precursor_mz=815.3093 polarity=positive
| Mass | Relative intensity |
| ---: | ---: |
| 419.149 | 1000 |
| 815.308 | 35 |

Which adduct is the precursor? [2M+Na]+. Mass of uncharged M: 396.1598. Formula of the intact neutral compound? C21H21FN4O3. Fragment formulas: 419.149 C21H21FN4NaO3+. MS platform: Bruker timsTOF Pro 2. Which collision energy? 20/40/60 eV combined. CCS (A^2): 290.9.
